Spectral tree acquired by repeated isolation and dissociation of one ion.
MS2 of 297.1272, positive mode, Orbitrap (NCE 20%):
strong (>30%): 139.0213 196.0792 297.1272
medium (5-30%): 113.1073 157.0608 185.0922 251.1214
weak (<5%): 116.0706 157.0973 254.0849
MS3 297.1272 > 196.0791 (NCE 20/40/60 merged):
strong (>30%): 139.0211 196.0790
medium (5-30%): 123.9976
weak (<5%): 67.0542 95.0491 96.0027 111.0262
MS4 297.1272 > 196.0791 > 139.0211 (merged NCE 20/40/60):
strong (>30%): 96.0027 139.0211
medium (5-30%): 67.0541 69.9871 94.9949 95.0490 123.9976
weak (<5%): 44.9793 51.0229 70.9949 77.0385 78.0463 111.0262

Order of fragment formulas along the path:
C14H21N2O3S+ -(C4H7NO2)-> C10H14NOS+ -(C3H7N)-> C7H7OS+
adduct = [M+H]+
formula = C14H20N2O3S
smiles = CCc1ccc(C(=O)N2CCCN(CC(=O)O)CC2)s1
